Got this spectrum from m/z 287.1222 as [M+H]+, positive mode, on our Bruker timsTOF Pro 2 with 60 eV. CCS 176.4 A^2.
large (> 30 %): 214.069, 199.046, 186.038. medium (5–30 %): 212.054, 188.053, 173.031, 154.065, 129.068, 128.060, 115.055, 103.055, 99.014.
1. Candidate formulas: C8H20ClFN6S (+2.3 ppm), C16H18N2OS (+3.3 ppm), C14H20FO3P (+5.3 ppm), C13H22N2OS2 (-8.5 ppm), C18H19ClO (+8.7 ppm); 31 CHNOPSFCl formulas within 10 ppm
2. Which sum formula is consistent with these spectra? C16H18N2OS
3. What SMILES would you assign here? CNC(=O)c1cnc(C=Cc2ccc(C(C)C)cc2)s1
